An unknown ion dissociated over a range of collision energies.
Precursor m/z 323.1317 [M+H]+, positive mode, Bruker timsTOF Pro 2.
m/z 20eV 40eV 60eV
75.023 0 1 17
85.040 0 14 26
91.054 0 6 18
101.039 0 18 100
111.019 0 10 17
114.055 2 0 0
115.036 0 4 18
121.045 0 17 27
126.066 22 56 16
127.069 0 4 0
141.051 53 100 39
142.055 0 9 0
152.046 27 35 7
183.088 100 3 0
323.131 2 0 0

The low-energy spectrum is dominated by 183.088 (C7H11N4O2+), the high-energy spectrum by 101.039 (C8H5+).
Q: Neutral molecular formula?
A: C15H16F2N4O2
Q: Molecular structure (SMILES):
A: CC(c1ccc(F)c(F)c1)N(C)C(=O)Nc1cc(OC)ncn1
